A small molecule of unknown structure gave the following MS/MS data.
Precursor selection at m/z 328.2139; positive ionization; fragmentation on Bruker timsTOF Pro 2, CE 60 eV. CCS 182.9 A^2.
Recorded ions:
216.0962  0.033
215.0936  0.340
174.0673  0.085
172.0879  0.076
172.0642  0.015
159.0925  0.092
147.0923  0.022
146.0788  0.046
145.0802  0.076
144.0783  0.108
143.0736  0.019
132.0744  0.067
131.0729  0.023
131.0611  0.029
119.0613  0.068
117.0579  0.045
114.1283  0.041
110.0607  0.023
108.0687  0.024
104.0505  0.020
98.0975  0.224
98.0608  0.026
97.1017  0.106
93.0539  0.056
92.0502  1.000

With [M+H]+ as the ion type, we get M = 328.2139 - 1.0073 = 327.2066.
There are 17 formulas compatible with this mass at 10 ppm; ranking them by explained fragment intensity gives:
C18H25N5O +2.2 ppm, 85%
C17H29NO5 +6.3 ppm, 70%
C18H33NS2 +3.6 ppm, 64%
With C18H25N5O, the peak at m/z 119.0613 becomes C7H7N2+; with C17H29NO5 it stays unassigned.
Going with C18H25N5O here - most fragments fit it, +2.2 ppm off, RDBE 9.
Here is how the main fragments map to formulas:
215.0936 C11H11N4O+, loss of C7H15N
174.0673 C9H8N3O+, loss of C9H18N2
98.0975 C6H12N+, loss of C12H14N4O
97.1017 C7H13+, loss of C11H13N5O
92.0502 C6H6N+, loss of C12H20N4O
Bond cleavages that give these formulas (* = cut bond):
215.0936 *C(=O)Nc1cc(C)nn1-c1cc(C)ccn1
97.1017 *CC(C)CC(*)(C)C
92.0502 *c1cc(C)ccn1
Output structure Cc1ccnc(-n2nc(C)cc2NC(=O)N2CC(C)CC2(C)C)c1, formula C18H25N5O.
